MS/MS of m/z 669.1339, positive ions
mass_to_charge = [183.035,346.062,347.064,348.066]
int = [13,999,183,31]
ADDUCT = [2M+Na]+
NEUTRAL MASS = 323.0718
FORMULA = C14H11F2N3O4
SMILES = O=C(Cc1ccccc1[N+](=O)[O-])Nc1ncccc1OC(F)F
INSTRUMENT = Bruker timsTOF Pro 2
COLLISION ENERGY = stepped 20/40/60 eV
CCS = 240.8
